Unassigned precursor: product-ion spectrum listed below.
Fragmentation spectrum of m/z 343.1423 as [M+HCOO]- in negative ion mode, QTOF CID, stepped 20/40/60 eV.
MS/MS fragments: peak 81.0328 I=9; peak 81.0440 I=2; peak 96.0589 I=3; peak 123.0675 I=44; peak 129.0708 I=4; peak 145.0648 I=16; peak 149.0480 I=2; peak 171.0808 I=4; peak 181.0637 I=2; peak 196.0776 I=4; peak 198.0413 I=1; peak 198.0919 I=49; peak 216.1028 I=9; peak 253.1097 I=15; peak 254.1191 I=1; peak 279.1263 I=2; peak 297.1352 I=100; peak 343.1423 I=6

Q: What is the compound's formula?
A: C16H18N4O2
Q: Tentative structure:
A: O=C(N1CCn2cnnc2C1)C1(O)CCc2ccccc2C1
